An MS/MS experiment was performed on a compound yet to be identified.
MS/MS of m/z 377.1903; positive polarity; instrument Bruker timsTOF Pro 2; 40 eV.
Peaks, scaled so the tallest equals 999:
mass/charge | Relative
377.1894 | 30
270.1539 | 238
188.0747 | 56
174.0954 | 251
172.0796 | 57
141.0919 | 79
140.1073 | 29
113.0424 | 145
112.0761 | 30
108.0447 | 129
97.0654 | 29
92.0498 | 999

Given [M+H]+, one obtains M = 377.1903 - 1.0073 = 376.1830 Da.
Formula: C20H28N2O3S, +2.6 ppm, RDBE 8 (one of 75 candidates at 10 ppm).
Fragments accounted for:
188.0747 C8H14NO2S+, loss of C12H15NO
172.0796 C8H14NOS+, loss of C12H15NO2
141.0919 C8H13O2+, loss of C12H16N2OS
108.0447 C6H6NO+, loss of C14H23NO2S
92.0498 C6H6N+, loss of C14H23NO3S
Interpreted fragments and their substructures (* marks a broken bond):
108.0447 *N(*)C(=O)C1CCCC1
Hence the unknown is O=C(C1CCCC1)N1CCOC2(CCS(=O)(=Nc3ccccc3)CC2)C1, corresponding to C20H28N2O3S.
